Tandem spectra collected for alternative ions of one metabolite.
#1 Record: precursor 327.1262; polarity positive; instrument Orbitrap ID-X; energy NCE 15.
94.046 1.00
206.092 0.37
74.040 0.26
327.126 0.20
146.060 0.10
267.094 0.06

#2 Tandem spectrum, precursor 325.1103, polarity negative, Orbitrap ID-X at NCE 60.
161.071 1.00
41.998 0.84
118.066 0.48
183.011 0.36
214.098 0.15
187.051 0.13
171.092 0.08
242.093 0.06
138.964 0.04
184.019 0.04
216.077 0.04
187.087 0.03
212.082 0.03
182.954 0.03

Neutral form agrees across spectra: 326.1189 from 327.1262 as [M+H]+, 326.1176 from 325.1103 as [M-H]-.
formula	C14H16F2N4O3
fragments	from the [M+H]+ precursor, 267.094 C13H13F2N2O2+; 206.092 C10H12N3O2+; 146.060 C9H8NO+; 94.046 C3H6F2N+; 74.040 C3H5FN+
smiles	NC(CC(F)F)C(=O)Nc1ccc(C2CC(=O)NC(=O)N2)cc1
